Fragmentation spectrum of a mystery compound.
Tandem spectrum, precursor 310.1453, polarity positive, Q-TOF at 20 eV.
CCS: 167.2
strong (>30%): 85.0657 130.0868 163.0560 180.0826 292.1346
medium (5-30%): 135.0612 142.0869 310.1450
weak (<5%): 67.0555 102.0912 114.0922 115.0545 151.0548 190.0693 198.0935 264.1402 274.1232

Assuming [M+H]+, what neutral mass results? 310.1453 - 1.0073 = 309.1380 Da.
Of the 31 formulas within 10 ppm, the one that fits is C16H20FNO4 (+1.3 ppm, RDBE 7).
The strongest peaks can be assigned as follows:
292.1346 C16H19FNO3+, loss of water (H2O)
180.0826 C10H11FNO+, loss of C6H10O3
163.0560 C10H8FO+, loss of C6H13NO3
142.0869 C7H12NO2+, loss of C9H9FO2
135.0612 C9H8F+, loss of C7H13NO4
130.0868 C6H12NO2+, loss of C10H9FO2
85.0657 C5H9O+, loss of C11H12FNO3
Observed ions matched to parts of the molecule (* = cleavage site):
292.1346 *C(=O)C(CNC(=O)C1CCCCO1)Cc1cccc(F)c1
163.0560 *CC(Cc1cccc(F)c1)C(*)=O
142.0869 *CNC(=O)C1CCCCO1
135.0612 *CC(*)Cc1cccc(F)c1
It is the C16H20FNO4 compound drawn as O=C(O)C(CNC(=O)C1CCCCO1)Cc1cccc(F)c1.
